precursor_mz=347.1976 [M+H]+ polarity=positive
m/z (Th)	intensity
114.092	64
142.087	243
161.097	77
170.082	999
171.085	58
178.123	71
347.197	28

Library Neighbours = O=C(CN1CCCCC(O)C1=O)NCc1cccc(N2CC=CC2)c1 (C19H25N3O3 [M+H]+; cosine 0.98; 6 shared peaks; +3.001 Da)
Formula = C19H26N2O4
Groups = amide; lactam; alcohol; methoxy; benzene ring
Name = 2-(3-hydroxy-2-oxoazepan-1-yl)-N-{[1-(2-methoxyphenyl)cyclopropyl]methyl}acetamide
Smiles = COc1ccccc1C1(CNC(=O)CN2CCCCC(O)C2=O)CC1
Instrument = Bruker timsTOF Pro 2
Collision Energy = 20 eV
Ccs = 183.6
